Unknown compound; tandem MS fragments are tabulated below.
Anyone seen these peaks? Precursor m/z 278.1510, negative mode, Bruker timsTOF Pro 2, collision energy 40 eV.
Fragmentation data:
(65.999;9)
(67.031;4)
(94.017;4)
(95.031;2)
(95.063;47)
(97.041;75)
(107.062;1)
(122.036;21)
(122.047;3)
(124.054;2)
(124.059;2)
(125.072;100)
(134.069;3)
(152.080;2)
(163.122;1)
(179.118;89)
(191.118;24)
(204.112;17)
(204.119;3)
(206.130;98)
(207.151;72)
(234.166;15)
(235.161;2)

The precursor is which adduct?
[M-H]-
So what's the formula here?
C14H21N3O3
Write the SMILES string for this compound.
CCn1cc(C(=O)N(CC(=O)O)C2CCCCC2)cn1
